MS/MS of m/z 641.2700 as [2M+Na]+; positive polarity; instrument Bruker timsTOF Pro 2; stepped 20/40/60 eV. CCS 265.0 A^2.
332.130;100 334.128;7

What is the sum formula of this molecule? C16H23NO3S. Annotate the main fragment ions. 332.130 C16H23NNaO3S+.
